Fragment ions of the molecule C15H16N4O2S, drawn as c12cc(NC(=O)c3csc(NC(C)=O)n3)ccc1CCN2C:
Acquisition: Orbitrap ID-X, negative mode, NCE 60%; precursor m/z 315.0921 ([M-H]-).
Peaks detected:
40.0189 / 112 [C2H2N-]; 57.9753 / 999; 58.0295 / 29 [C2H4NO-]; 64.0062 / 40; 65.0141 / 86; 70.9832 / 44; 71.9908 / 40; 81.9755 / 45 [C3NS-]; 82.0292 / 32; 83.0248 / 74; 99.0021 / 27 [C3H3N2S-]; 107.0248 / 86
